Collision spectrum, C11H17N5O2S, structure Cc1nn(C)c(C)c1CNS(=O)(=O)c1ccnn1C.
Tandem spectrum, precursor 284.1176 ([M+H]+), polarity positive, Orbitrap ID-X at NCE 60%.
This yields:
(56.049,16)
(82.065,16)
(97.039,14)
(97.076,11) [C5H9N2+]
(111.091,29) [C6H11N2+]
(123.091,100) [C7H11N2+]
(124.087,13) [C6H10N3+]
(145.006,15) [C4H5N2O2S+]
